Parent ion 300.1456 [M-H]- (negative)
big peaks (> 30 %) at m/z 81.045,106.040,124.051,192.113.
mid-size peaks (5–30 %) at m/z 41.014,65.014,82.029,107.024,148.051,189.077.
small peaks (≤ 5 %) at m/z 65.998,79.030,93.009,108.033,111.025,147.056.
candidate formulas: C10H20ClN9 (-0.5 ppm), C15H19N5O2 (-3.3 ppm), C13H18F3N5 (+4.8 ppm); 13 CHNOPSFCl formulas within 5 ppm
formula: C15H19N5O2
groups: amide, pyrazole, pyrimidine
smiles: Cc1cc(=O)nc(-n2ncc(C(=O)NC3CCCC3)c2C)[nH]1
instrument: Orbitrap ID-X
collision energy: NCE 60
